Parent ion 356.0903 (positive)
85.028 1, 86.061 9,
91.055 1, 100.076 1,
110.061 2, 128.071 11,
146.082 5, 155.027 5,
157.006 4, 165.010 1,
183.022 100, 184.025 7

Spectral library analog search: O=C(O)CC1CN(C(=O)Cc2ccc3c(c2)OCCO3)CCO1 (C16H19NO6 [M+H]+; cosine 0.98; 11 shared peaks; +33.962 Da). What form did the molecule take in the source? [M+H]+. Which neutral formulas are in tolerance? C12H15Cl2N9 (+0.8 ppm), C16H18ClNO6 (+2.1 ppm), C10H18F4NO6P (+6.3 ppm), C18H11F6N (+9.7 ppm); 112 CHNOPSFCl formulas within 10 ppm. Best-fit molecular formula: C16H18ClNO6. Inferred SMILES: O=C(O)CC1CN(C(=O)Cc2cc(Cl)c3c(c2)OCCO3)CCO1. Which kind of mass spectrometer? Bruker timsTOF Pro 2. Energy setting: 40 eV. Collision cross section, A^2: 183.6.
